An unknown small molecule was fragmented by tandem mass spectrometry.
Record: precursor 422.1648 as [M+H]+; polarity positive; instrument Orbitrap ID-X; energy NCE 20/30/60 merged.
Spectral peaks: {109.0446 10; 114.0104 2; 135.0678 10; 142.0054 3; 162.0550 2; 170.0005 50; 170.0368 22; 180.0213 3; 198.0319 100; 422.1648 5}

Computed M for [M+H]+: 422.1648 - 1.0073 = 421.1575
77 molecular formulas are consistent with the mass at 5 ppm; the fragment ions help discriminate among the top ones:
C16H22F3N5O5 +0.5 ppm, 100%
C17H26F2N3O5P -0.7 ppm, 100%
C18H26ClF2N3O4 -1.1 ppm, 100%
C21H25ClFN3O3 +1.6 ppm, 100%
While C21H25ClFN3O3 and C16H22F3N5O5 explain an equal share of the peaks, the assignment goes to C21H25ClFN3O3 (+1.6 ppm, RDBE 10).
Breaking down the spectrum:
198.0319 C9H9ClNO2+, loss of C12H17FN2O
180.0213 C9H7ClNO+, loss of C12H19FN2O2
170.0368 C8H9ClNO+, loss of C13H17FN2O2
170.0005 C7H5ClNO2+, loss of C14H21FN2O
109.0446 C7H6F+, loss of C14H20ClN3O3; fluorobenzyl
So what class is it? Aminophenyl ethers
Everything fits Mosapride, C21H25ClFN3O3, SMILES CCOc1cc(N)c(Cl)cc1C(=O)NCC1CN(Cc2ccc(F)cc2)CCO1.
